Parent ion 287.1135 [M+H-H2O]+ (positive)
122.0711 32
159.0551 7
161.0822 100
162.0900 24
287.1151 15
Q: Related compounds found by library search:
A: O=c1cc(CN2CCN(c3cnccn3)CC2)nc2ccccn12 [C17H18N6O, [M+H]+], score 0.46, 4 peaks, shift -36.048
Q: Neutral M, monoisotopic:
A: 304.1172
Q: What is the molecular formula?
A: C14H16N4O4
Q: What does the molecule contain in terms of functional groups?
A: amide, pyrimidine
Q: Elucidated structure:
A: Cc1cc(=O)c(OCC(=O)NCCNc2ncccn2)co1
Q: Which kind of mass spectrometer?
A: Orbitrap ID-X
Q: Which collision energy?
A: NCE 30
